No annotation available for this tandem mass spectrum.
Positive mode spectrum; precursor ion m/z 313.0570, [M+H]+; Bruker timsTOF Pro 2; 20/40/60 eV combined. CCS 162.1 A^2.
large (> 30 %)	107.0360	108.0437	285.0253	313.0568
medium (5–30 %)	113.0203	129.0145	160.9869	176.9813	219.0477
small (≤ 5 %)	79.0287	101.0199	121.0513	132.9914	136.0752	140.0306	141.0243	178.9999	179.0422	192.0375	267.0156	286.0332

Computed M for [M+H]+: 313.0570 - 1.0073 = 312.0497
Mass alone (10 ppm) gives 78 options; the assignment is C12H10F2N4O2S, error +1.5 ppm, RDBE 9.
With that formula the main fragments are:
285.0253 C10H7F2N4O2S+, loss of ethylene (C2H4)
176.9813 C6H3F2O2S+, loss of C6H8N4
160.9869 C6H3F2OS+, loss of C6H8N4O
113.0203 C6H3F2+, loss of C6H8N4O2S
Substructures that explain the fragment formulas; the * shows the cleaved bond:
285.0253 *n1ncc(C#N)c1NS(=O)(=O)c1c(F)cccc1F
176.9813 *S(=O)(=O)c1c(F)cccc1F
113.0203 *c1c(F)cccc1F
Match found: C12H10F2N4O2S / CCn1ncc(C#N)c1NS(=O)(=O)c1c(F)cccc1F
